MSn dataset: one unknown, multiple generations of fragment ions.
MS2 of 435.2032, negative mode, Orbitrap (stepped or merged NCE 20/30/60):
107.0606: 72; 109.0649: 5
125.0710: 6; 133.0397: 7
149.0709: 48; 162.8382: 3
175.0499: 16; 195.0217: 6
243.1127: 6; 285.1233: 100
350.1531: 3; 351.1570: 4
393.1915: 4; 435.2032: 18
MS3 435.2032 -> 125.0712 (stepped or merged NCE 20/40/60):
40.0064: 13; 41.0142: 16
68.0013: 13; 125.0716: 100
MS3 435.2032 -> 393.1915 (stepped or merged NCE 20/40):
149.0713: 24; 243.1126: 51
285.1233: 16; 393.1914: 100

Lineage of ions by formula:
C24H27N4O4- -(C2H2O)-> C22H25N4O3-
What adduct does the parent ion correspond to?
[M-H]-
Which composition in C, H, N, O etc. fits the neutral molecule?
C24H28N4O4
In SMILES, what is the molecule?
CC(=O)Nc1cccc(NC(=O)C2CCC(C(=O)Nc3cccc(NC(C)=O)c3)CC2)c1
